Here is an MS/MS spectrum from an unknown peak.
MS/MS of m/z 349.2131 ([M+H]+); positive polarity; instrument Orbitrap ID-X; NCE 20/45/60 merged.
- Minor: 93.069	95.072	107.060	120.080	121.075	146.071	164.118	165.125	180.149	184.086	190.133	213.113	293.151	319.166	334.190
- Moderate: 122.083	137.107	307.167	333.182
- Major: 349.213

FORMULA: C20H24N6
SMILES: CC(C)(C)c1ccc(N2CC3CN(c4ccc(C#N)nc4)CC3C2)nn1
